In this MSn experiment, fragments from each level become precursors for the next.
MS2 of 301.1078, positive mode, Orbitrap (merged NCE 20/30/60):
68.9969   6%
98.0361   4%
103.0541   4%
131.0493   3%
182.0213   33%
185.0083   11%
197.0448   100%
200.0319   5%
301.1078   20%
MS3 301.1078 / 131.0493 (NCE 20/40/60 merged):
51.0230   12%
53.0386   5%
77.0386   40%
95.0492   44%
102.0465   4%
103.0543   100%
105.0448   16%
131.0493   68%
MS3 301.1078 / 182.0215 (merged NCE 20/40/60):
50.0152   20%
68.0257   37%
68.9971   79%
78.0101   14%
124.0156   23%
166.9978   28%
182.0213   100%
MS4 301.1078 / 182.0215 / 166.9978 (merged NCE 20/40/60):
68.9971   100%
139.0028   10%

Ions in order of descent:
C17H17O5+, minus C8H10O4 gives C9H7O+
C17H17O5+, minus C9H11 gives C8H6O5+, minus CH3 gives C7H3O5+
Precursor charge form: [M+H]+
Formula: C17H16O5
Give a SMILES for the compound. COc1cc(O)c(O)c(OC)c1C(=O)C=Cc1ccccc1
